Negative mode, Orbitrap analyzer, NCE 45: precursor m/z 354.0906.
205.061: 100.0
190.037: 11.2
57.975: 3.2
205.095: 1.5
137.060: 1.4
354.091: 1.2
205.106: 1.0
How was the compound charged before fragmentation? [M-H]-
Formula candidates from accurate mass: C13H17F4N3O2S (+0.3 ppm), C11H11F6N7 (-0.4 ppm), C18H17N3O3S (-3.3 ppm), C10H15F6N3O4 (+3.4 ppm); 48 CHNOPSFCl formulas within 5 ppm
Determine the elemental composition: C18H17N3O3S
Degree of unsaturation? 12
Deduced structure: COc1cccc(OC)c1C(=O)Nc1nnc(-c2ccccc2C)s1
